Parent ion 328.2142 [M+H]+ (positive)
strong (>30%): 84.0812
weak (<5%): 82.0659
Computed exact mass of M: 327.2059. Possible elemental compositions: C18H25N5O (+3.1 ppm), C14H30FNO6 (+3.7 ppm), C13H25F4N5 (+7.1 ppm), C15H29N5OS (-7.2 ppm); 16 CHNOPSFCl formulas within 10 ppm. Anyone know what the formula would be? C18H25N5O. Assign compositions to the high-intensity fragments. 84.0812 C5H10N+, 82.0659 C5H8N+. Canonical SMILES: C1CCC(C(=O)N2CCN(c3nc(C)cc(C)c3C#N)CC2)N1C. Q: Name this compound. 4,6-dimethyl-2-[4-(1-methylpyrrolidine-2-carbonyl)piperazin-1-yl]pyridine-3-carbonitrile. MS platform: Bruker timsTOF Pro 2. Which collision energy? 40 eV. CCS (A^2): 180.2.
